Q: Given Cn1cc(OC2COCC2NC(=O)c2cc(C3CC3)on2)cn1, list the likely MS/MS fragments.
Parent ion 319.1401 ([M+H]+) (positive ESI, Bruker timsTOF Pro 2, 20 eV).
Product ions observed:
30-100%: 167.082 [C8H11N2O2+], 319.141 [C15H19N4O4+]
5-30%: 111.056 [C5H7N2O+], 112.076, 136.040 [C7H6NO2+], 137.071 [C7H9N2O+], 139.087 [C7H11N2O+], 149.072 [C8H9N2O+], 153.066 [C7H9N2O2+], 210.088 [C9H12N3O3+], 275.115 [C13H15N4O3+], 301.130 [C15H17N4O3+]
0-5%: 99.056 [C4H7N2O+], 110.061 [C6H8NO+], 123.056 [C6H7N2O+], 191.082 [C10H11N2O2+]
